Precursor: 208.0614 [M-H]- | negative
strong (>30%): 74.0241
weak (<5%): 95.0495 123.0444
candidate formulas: C8H13F2NOS (+0.4 ppm), C10H11NO4 (-0.6 ppm), C5H12ClN5O2 (+3.5 ppm)
formula: C10H11NO4
class: Organic acids and derivatives > Carboxylic acids and derivatives
smiles: O=C(O)CNC(=O)Cc1ccc(O)cc1
name: 4-Hydroxyphenylacetylglycine
instrument: Orbitrap ID-X
collision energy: NCE 60%
